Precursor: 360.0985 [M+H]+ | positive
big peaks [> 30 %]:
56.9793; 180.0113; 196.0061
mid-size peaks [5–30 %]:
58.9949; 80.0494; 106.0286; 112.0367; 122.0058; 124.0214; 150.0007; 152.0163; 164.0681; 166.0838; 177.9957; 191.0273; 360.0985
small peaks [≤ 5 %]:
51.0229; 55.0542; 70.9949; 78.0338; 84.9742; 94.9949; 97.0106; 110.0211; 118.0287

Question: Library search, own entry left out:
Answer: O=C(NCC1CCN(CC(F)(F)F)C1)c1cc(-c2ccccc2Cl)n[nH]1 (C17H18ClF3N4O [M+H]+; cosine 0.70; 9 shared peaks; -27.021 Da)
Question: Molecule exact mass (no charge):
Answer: 359.0915
Question: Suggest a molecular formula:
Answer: C15H16F3N3O2S
Question: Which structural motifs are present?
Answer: amide; tertiary amine; pyrrolidine; furan; thiazole; trifluoromethyl
Question: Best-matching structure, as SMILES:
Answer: O=C(NCC1CCN(CC(F)(F)F)C1)c1csc(-c2ccoc2)n1
Question: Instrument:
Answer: Orbitrap ID-X, MSn scans merged into one pseudo-MS2
Question: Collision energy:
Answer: stepped or merged NCE 20/40/45/60
